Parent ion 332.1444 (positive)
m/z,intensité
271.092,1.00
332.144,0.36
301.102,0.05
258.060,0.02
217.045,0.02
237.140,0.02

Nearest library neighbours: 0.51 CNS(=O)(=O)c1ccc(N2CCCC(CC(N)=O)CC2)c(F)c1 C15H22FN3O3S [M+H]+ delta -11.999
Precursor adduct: [M+H]+
Exact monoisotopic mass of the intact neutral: 331.1366
Formulas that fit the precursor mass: C14H22FN3O3S (+1.6 ppm), C13H25Cl2F2N3 (-6.8 ppm), C12H21F4N3OS (+9.0 ppm); 53 CHNOPSFCl formulas within 10 ppm
What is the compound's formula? C14H22FN3O3S
Ion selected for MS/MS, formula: C14H23FN3O3S+
Annotate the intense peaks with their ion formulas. 301.102 C13H18FN2O3S+, 271.092 C12H16FN2O2S+
What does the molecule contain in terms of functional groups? alcohol, secondary amine, aniline nitrogen, sulfonamide, benzene ring, piperidine, aryl fluoride
What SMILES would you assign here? CNS(=O)(=O)c1ccc(N2CCC(NCCO)CC2)c(F)c1
Compound: 3-fluoro-4-{4-[(2-hydroxyethyl)amino]piperidin-1-yl}-N-methylbenzene-1-sulfonamide
Instrument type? Bruker timsTOF Pro 2
Energy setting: 20 eV
Collision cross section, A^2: 182.0
